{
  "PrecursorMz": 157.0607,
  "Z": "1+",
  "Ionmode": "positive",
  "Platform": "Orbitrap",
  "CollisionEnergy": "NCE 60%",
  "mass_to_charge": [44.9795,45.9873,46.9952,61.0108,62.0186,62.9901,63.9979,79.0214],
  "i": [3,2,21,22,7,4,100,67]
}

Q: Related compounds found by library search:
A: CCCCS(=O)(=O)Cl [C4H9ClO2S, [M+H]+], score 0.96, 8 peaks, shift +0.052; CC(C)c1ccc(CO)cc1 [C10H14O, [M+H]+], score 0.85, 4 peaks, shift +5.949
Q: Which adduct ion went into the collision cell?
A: [M+H]+
Q: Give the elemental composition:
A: C6H8N2O3
